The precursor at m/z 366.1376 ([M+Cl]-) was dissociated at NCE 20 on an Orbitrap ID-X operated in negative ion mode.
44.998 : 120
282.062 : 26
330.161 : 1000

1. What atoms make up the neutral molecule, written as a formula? C21H21N3O
2. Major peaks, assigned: 330.161 C21H20N3O-
3. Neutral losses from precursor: ClH (hydrogen chloride) to 330.161
4. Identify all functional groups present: amide; benzene ring; pyrazole
5. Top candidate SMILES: C1Cc2nn(C)c(NC(=O)c3ccc(Cc4ccccc4)cc3)c2C1
